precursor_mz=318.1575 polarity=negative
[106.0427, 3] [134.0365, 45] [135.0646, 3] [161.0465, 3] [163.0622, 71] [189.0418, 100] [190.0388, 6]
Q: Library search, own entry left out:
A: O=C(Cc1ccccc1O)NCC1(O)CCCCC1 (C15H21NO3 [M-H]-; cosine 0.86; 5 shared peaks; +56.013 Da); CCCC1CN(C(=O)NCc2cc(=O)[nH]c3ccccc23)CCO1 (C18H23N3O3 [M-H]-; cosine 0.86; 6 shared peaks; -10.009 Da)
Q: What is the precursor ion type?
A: [M-H]-
Q: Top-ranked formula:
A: C15H21N5O3
Q: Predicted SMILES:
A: O=C(NCc1nc(-c2ccco2)n[nH]1)N1CCCCC1CCO
Q: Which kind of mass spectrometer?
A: Bruker timsTOF Pro 2
Q: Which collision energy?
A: 40 eV
Q: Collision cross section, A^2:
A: 180.6
